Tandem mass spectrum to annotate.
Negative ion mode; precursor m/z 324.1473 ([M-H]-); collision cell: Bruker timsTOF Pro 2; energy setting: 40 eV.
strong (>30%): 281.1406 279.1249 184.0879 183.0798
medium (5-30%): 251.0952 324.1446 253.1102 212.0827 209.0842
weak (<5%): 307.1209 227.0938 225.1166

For [M-H]- the neutral molecule weighs 324.1473 + 1.0073 = 325.1546.
31 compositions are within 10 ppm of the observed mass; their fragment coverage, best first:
C17H19N5O2 +2.2 ppm, 100%
C9H23N7O4S +4.2 ppm, 100%
C15H24N3O3P -2.9 ppm, 98%
Coverage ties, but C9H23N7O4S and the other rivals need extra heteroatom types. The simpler C17H19N5O2 is right (+2.2 ppm; RDBE 11).
Diagnostic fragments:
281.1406 C16H17N4O-, loss of isocyanic acid (CHNO)
279.1249 C16H15N4O-, loss of formamide (or NH3 + CO) (CH3NO)
253.1102 C14H13N4O-, loss of C3H5NO
251.0952 C14H11N4O-, loss of C3H7NO
212.0827 C12H10N3O-, loss of C5H8N2O
209.0842 C12H9N4-, loss of C5H9NO2
184.0879 C11H10N3-, loss of C6H8N2O2
Answer: C17H19N5O2, NC(=O)C1CCCN1C(=O)c1ccc(-c2nc(C3CC3)n[nH]2)cc1
